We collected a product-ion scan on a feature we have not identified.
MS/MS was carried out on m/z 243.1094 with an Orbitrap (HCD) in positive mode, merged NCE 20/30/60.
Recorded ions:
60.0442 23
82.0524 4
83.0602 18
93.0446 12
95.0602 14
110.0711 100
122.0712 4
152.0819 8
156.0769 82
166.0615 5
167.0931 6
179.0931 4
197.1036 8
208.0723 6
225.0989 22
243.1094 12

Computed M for [M+H]+: 243.1094 - 1.0073 = 242.1021
Mass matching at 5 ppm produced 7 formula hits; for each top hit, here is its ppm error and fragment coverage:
C9H14N4O4 +2.6 ppm, 61%
C10H10N8 -3.0 ppm, 11%
C7H16F2N4OS +3.4 ppm, 17%
C12H13F3N2 -4.0 ppm, 9%
m/z 156.0769 cannot arise from C7H16F2N4OS, but from C9H14N4O4 it is readily C6H10N3O2+.
The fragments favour C9H14N4O4 (+2.6 ppm; RDBE 5).
Subformula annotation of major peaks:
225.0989 C9H13N4O3+, loss of water (H2O)
156.0769 C6H10N3O2+, loss of a serine residue (C3H5NO2)
110.0711 C5H8N3+, loss of C4H7NO4; histidine immonium
95.0602 C5H7N2+, loss of C4H8N2O4
93.0446 C5H5N2+, loss of C4H10N2O4
83.0602 C4H7N2+, loss of C5H8N2O4
60.0442 C2H6NO+, loss of C7H9N3O3
Give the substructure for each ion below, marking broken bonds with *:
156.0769 *NC(Cc1cnc[nH]1)C(=O)O
110.0711 *NC(*)Cc1cnc[nH]1
95.0602 *C(*)Cc1cnc[nH]1
93.0446 *C(*)Cc1cnc[nH]1
Conclusion: Ser-His, C9H14N4O4, NC(CO)C(=O)NC(Cc1cnc[nH]1)C(=O)O.
The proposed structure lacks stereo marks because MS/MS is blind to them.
